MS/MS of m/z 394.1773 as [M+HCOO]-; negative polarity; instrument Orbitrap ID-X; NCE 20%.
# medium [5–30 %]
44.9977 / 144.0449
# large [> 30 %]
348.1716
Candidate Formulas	C12H25FN7O2P (-0.1 ppm), C21H23N3O2 (+0.2 ppm), C13H24F5N3O2 (+0.7 ppm); 19 CHNOPSFCl formulas within 5 ppm
Formula	C21H23N3O2
Fragments	348.1716 C21H22N3O2-; 144.0449 C9H6NO-
Name	3-[(2-oxo-2,3-dihydro-1H-indol-5-yl)methyl]-1-{6,7,8,9-tetrahydro-5H-benzo[7]annulen-5-yl}urea
Smiles	O=C1Cc2cc(CNC(=O)NC3CCCCc4ccccc43)ccc2N1
